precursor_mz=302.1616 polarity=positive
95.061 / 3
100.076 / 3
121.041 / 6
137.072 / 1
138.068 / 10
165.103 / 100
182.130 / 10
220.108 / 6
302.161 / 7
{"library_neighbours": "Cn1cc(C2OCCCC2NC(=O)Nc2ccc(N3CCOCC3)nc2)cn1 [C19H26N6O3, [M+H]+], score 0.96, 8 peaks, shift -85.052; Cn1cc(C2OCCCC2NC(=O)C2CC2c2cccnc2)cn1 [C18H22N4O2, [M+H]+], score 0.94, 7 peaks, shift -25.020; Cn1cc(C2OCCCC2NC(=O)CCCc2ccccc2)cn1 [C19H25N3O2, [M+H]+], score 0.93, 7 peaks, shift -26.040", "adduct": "[M+H]+", "formula": "C15H19N5O2", "fragments": "220.108 C11H14N3O2+; 182.130 C9H16N3O+; 165.103 C9H13N2O+; 138.068 C6H8N3O+; 121.041 C6H5N2O+", "groups": "urea, pyridine, pyrazole", "smiles": "Cn1cc(C2OCCCC2NC(=O)Nc2cccnc2)cn1", "instrument": "Bruker timsTOF Pro 2", "collision_energy": "20 eV", "ccs": "170.9"}
